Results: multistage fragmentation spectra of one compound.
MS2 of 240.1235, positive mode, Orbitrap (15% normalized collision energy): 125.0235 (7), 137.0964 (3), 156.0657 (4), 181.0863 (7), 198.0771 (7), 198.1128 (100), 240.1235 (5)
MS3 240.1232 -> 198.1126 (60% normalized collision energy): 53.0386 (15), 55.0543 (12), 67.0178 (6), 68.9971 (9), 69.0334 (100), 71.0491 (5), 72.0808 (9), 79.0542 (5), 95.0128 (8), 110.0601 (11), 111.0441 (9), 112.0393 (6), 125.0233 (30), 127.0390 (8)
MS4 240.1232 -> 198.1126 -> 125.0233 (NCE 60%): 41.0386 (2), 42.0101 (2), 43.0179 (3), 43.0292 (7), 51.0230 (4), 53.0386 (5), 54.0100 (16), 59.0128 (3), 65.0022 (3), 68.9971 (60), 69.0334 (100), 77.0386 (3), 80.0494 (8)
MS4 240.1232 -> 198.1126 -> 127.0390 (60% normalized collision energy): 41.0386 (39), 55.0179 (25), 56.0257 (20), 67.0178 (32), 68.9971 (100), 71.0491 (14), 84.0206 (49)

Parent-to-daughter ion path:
C12H18NO4+ -(C2H2O)-> C10H16NO3+ -(C4H11N)-> C6H5O3+
C12H18NO4+ -(C2H2O)-> C10H16NO3+ -(C4H9N)-> C6H7O3+
- Precursor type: [M+H]+
- Anyone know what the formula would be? C12H17NO4
- Putative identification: Campyrone C
- Inferred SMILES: COc1cc(C(NC(C)=O)C(C)C)oc(=O)c1
- It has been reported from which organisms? Aspergillus niger
